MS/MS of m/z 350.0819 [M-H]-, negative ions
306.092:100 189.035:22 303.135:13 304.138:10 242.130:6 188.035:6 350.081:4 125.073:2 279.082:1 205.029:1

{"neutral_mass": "351.0889", "formula": "C15H17N3O5S", "fragments": "306.092 C14H16N3O3S-", "groups": "carboxylic acid, methoxy, aniline nitrogen, sulfonamide, benzene ring, pyrazole", "smiles": "COCCn1cc(S(=O)(=O)N2CCc3cccc(C(=O)O)c32)cn1", "instrument": "Bruker timsTOF Pro 2", "collision_energy": "20 eV", "ccs": "184.3"}
